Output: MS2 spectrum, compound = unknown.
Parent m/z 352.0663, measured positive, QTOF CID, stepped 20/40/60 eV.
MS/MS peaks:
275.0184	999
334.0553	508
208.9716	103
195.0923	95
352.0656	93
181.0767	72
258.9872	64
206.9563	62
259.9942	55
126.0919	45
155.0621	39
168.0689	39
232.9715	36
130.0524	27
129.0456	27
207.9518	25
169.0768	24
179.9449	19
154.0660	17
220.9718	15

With [M+H]+ as the ion type, we get M = 352.0663 - 1.0073 = 351.0590.
Allowing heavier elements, C15H18BrN3O2 fits at +2.2 ppm (RDBE 8).
Explaining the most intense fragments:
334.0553 C15H17BrN3O+, loss of water (H2O)
275.0184 C13H12BrN2+, loss of C2H7NO2
258.9872 C12H8BrN2+, loss of C3H11NO2
208.9716 C8H6BrN2+, loss of C7H13NO2
206.9563 C8H4BrN2+, loss of C7H15NO2
195.0923 C13H11N2+, loss of C2H8BrNO2
181.0767 C12H9N2+, loss of C3H10BrNO2
The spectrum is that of 2-[1-(2-bromo-4-cyanophenyl)-3-hydroxypiperidin-3-yl]-N-methylacetamide, C15H18BrN3O2, SMILES OC1(CC(=O)NC)CCCN(c2ccc(C#N)cc2Br)C1.
